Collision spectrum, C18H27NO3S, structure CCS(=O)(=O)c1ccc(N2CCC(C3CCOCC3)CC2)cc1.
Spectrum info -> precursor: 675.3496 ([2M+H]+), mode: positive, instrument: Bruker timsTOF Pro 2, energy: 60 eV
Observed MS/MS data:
338.179	999	C18H28NO3S+
252.106	22	C13H18NO2S+
217.181	23
198.060	87	C9H12NO2S+
106.065	27	C7H8N+
CCS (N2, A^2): 272.4
